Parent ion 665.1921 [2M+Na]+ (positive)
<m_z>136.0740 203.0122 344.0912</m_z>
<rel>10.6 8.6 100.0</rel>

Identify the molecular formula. C16H16FNO5
Annotate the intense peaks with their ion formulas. 136.0740 C6H11NNaO+
Identify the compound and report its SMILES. C(=O)(O)CN(C(=O)c1cc2cc(F)ccc2o1)C1CCOCC1
Which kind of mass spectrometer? Bruker timsTOF Pro 2
Which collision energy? stepped 20/40/60 eV
Collision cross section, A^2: 250.3
